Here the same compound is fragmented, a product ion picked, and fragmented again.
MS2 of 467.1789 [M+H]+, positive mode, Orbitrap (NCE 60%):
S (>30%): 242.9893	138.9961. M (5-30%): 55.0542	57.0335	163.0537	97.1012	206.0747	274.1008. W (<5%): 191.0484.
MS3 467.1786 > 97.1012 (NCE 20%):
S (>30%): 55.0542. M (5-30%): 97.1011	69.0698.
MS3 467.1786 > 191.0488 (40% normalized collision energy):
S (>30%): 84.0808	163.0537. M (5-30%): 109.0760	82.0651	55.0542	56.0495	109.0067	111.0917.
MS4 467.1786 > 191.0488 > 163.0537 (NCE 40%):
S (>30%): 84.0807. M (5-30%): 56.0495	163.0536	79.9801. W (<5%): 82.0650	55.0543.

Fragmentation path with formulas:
C21H31N4O4S2+ -(C14H18N4O4S2)-> C7H13+
C21H31N4O4S2+ -(C15H20N2OS)-> C6H11N2O3S+ -(CO)-> C5H11N2O2S+
Predicted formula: C21H30N4O4S2
Record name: 1-{[4-(5-ETHYL-1,2,4-OXADIAZOL-3-YL)THIOPHEN-2-YL]SULFONYL}-N-(4-METHYLCYCLOHEXYL)PIPERIDINE-3-CARBOXAMIDE
Structure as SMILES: C1CC(C)CCC1NC(=O)C1CCCN(S(=O)(=O)c2cc(-c3noc(CC)n3)cs2)C1
